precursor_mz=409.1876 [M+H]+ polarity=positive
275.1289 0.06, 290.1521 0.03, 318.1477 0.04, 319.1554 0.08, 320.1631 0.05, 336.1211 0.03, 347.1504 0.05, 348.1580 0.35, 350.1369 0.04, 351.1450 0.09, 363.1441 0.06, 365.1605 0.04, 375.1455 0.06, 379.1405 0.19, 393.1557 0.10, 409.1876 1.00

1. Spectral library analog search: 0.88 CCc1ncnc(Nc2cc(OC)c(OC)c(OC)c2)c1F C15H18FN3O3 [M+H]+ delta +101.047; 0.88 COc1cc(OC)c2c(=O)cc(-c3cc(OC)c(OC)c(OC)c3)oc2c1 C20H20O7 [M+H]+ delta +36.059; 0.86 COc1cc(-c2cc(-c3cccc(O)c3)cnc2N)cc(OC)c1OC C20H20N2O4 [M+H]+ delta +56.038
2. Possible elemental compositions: C22H24N4O4 (+1.4 ppm), C20H29N2O5P (-2.7 ppm), C12H31ClFN6O4P (-3.4 ppm), C24H31Cl2F (+4.0 ppm); 63 CHNOPSFCl formulas within 5 ppm
3. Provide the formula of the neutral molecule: C22H24N4O4
4. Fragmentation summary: 393.1557 C21H21N4O4+; 379.1405 C20H19N4O4+; 375.1455 C21H19N4O3+; 351.1450 C19H19N4O3+; 319.1554 C19H19N4O+
5. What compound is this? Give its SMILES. COc1cc(-c2cc(-c3ccncc3)nc(N3CCOCC3)n2)cc(OC)c1OC
6. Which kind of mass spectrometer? Orbitrap ID-X
7. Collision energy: merged NCE 20/45/60
